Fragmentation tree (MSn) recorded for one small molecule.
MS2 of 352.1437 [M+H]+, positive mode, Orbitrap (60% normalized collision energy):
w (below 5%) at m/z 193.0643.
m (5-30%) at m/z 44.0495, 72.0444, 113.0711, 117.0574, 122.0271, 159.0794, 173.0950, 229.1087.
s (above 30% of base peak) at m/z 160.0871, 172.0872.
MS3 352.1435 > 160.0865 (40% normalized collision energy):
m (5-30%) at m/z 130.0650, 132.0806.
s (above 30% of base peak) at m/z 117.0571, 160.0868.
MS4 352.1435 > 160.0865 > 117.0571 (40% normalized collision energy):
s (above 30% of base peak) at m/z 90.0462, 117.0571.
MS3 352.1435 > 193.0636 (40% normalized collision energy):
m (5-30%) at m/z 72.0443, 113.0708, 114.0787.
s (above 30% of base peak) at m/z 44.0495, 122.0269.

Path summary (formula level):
C15H22N5O3S+ -(C6H12N2O3S)-> C9H10N3+ -(CH3N2)-> C8H7N+
C15H22N5O3S+ -(C9H9N3)-> C6H13N2O3S+
What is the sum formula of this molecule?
C15H21N5O3S
Give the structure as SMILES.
O=S(C)(=O)N(C)CC(=O)NCCn1nc(-c2ccncc2)cc1C
